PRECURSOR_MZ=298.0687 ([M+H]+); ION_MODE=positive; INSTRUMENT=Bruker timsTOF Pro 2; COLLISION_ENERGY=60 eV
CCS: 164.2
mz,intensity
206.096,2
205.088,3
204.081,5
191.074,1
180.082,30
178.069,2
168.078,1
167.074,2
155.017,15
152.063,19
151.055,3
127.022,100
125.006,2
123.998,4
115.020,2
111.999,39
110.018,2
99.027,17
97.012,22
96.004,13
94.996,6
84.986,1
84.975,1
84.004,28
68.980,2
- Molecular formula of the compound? C12H15N3O2S2
- Identify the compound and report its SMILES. CCCc1nnc(SCc2ccc(C(=O)OC)s2)[nH]1
